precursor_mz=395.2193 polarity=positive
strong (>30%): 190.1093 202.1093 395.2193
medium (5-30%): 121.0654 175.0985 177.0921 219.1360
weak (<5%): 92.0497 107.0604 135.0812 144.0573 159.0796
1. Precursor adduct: [M+H]+
2. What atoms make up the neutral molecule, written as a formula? C21H26N6O2
3. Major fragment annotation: 219.1360 C10H15N6+, 202.1093 C10H12N5+, 190.1093 C9H12N5+, 175.0985 C9H11N4+, 121.0654 C8H9O+
4. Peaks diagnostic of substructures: 121.0654 = methoxybenzyl
5. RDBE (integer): 12
6. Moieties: amide; methoxy; benzene ring; pyrazole
7. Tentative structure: CCc1nnc(C2CN(C(=O)CCCc3ccc(OC)cc3)Cc3c[nH]nc32)[nH]1
8. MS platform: Bruker timsTOF Pro 2
9. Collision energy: 20/40/60 eV combined
10. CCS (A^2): 186.5
